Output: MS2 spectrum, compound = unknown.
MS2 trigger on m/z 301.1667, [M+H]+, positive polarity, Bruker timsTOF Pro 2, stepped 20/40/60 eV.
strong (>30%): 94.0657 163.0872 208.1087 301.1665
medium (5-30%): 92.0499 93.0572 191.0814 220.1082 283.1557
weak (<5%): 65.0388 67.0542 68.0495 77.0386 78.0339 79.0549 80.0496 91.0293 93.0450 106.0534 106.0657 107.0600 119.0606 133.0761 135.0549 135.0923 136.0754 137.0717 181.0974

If [M+H]+ is correct, the neutral compound is 301.1667 - 1.0073 = 300.1594 Da.
Accurate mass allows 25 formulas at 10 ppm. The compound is C16H20N4O2 (+2.7 ppm, 9 rings plus double bonds).
Fragment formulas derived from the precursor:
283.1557 C16H19N4O+, loss of water (H2O)
220.1082 C11H14N3O2+, loss of C5H7N
208.1087 C10H14N3O2+, loss of C6H7N
191.0814 C10H11N2O2+, loss of C6H10N2
163.0872 C9H11N2O+, loss of C7H10N2O
135.0923 C8H11N2+, loss of C8H10N2O2
94.0657 C6H8N+, loss of C10H13N3O2
93.0572 C6H7N+, loss of C10H14N3O2
92.0499 C6H6N+, loss of C10H15N3O2
Which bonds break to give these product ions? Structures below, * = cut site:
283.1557 *CCN(CC*)c1ccnc(C(=O)NCCc2ccc[nH]2)c1
220.1082 *CNC(=O)c1cc(N2CCOCC2)ccn1
208.1087 *NC(=O)c1cc(N2CCOCC2)ccn1
191.0814 *C(=O)c1cc(N2CCOCC2)ccn1
The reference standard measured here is 4-(morpholin-4-yl)-N-[2-(1H-pyrrol-2-yl)ethyl]pyridine-2-carboxamide, C16H20N4O2, O=C(NCCc1ccc[nH]1)c1cc(N2CCOCC2)ccn1.
